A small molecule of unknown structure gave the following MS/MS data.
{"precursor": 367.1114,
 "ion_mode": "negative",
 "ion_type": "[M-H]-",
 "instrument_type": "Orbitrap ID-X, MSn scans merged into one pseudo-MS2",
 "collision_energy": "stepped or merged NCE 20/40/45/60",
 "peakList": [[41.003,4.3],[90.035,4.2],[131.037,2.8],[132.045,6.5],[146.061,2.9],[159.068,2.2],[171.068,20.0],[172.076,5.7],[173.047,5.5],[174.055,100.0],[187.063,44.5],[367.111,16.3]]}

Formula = C20H20N2O3S
Smiles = Cc1cc(=O)[nH]c2c(C)cc(S(=O)(=O)N3CCc4ccccc4C3)cc12
